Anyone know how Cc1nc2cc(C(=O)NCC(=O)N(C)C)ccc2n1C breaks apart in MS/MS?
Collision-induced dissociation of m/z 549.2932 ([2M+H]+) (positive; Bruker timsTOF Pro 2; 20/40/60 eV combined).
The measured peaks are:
{"mzs": [173.072, 202.098, 230.093, 275.151], "intensities": [726, 476, 331, 1000], "ion": ["C10H9N2O+", "C11H12N3O+", "C12H12N3O2+", "C14H19N4O2+"]}
